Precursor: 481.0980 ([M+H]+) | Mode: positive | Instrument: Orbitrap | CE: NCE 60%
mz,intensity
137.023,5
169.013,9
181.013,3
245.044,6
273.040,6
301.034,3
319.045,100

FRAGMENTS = 319.045 C15H11O8+, 301.034 C15H9O7+, 273.040 C14H9O6+, 181.013 C8H5O5+
NEUTRAL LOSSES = C6H10O5 (an anhydrohexose) to 319.045, C6H12O6 (a hexose) to 301.034
FORMULA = C21H20O13
RDBE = 12
CLASS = Flavonoids
SMILES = O=c1c(O)c(-c2ccc(O)c(O)c2)oc2c(OC3OC(CO)C(O)C(O)C3O)c(O)cc(O)c12
NAME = Gossypin
